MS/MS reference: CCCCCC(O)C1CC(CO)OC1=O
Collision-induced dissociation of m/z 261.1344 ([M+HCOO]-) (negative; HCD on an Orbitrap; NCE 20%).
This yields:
abundant (>30%): [44.998 [CHO2-] 125.097 [C8H13O-] 187.097 [C9H15O4-] 261.133]
low abundance (<5%): [59.014 [C2H3O2-] 101.024 [C4H5O3-] 141.092 [C8H13O2-] 171.103 [C9H15O3-]]
